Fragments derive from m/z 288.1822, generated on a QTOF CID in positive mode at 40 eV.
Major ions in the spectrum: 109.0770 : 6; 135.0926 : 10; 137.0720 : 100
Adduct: [M+H]+
Formula: C15H21N5O
Precursor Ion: C15H22N5O+
Fragments: 137.0720 C7H9N2O+; 135.0926 C8H11N2+; 109.0770 C6H9N2+
Rdbe: 8
Smiles: c1cn2c(n1)CC(CNC(=O)c1cn(C)nc1CC)CC2
